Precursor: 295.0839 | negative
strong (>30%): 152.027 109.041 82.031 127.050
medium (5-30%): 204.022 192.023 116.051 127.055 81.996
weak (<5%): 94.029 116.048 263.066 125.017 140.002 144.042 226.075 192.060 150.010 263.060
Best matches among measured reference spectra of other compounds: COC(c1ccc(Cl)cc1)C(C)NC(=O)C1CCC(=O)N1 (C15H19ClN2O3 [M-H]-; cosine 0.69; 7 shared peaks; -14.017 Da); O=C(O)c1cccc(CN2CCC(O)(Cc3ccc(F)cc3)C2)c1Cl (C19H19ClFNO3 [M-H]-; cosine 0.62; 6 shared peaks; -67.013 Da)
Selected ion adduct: [M-H]-
Top-ranked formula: C14H17ClN2O3
Interpreted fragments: 204.022 C11H7ClNO-, 192.023 C10H7ClNO-, 152.027 C8H7ClN-, 127.050 C5H7N2O2-, 116.051 C8H6N-, 109.041 C5H5N2O-, 94.029 C5H4NO-, 82.031 C4H4NO-
State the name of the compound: (2R)-N-[2-(3-chlorophenyl)-2-methoxyethyl]-5-oxopyrrolidine-2-carboxamide
Compound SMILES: COC(CNC(=O)C1CCC(=O)N1)c1cccc(Cl)c1
MS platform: Bruker timsTOF Pro 2
Energy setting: 40 eV
CCS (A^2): 171.0
